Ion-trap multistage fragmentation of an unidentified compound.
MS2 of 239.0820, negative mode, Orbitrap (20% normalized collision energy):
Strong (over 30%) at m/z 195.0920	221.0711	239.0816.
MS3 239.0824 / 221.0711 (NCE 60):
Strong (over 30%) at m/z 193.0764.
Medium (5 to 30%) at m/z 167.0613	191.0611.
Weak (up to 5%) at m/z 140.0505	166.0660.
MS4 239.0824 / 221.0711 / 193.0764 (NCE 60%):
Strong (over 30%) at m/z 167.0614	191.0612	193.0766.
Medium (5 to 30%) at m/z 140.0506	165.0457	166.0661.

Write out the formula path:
C14H11N2O2-, minus H2O gives C14H9N2O-, minus CO gives C13H9N2-
ADDUCT: [M-H]-
FORMULA: C14H12N2O2
CLASS: Alkaloids and derivatives / Harmala alkaloids
NP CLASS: Alkaloids / Tryptophan alkaloids / Carboline alkaloids
SMILES: O=C(O)CCc1nccc2c1[nH]c1ccccc12
NAME: 3-(9H-pyrido(3,4-b)indol-1-yl)propanoic acid
